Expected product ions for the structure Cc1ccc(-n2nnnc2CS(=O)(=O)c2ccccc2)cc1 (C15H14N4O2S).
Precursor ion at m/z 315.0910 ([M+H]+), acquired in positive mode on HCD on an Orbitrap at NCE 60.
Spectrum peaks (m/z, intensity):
strong (>30%): 131.0601 131.0726 145.0757 146.0835
medium (5-30%): 91.0539 118.0648 125.0052
weak (<5%): 119.0600
